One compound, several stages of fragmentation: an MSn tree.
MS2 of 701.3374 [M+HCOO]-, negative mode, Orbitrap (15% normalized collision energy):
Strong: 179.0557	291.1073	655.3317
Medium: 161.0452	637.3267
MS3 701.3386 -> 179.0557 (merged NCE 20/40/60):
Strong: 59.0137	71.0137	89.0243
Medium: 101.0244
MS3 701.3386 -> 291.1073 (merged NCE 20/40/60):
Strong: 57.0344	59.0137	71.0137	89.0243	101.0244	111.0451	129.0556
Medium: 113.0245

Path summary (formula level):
C34H53O15- -(C28H42O9)-> C6H11O6-
C34H53O15- -(C22H34O7)-> C12H19O8-
{"formula": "C33H52O13", "smiles": "CC(O)(C(=O)C1CC1(CO)COC1OC(CO)C(O)C(O)C1O)C1C(O)CC2C3CC=C4CC(O)CC(O)C4(C)C3C(O)CC21C"}
